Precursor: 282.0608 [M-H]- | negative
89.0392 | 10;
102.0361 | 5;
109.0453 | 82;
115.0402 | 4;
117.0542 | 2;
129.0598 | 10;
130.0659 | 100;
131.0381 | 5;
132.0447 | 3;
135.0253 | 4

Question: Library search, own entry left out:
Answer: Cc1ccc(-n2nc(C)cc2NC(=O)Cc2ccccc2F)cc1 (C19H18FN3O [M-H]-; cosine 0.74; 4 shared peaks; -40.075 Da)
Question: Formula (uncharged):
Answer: C13H14FNO3S
Question: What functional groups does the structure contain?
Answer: carboxylic acid, amide, thioether, benzene ring, aryl fluoride
Question: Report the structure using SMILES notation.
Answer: O=C(Cc1ccccc1F)NC1(C(=O)O)CCSC1
Question: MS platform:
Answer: Bruker timsTOF Pro 2
Question: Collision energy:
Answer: 60 eV
Question: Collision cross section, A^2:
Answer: 229.9
